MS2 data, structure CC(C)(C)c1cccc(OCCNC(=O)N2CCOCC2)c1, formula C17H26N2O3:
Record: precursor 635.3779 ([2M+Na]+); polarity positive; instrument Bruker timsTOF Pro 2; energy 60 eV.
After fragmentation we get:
strong (>30%): 157.099 206.151 232.133 [C14H18NO2+] 289.189 [C15H26N2NaO2+]
Collision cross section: 242.5
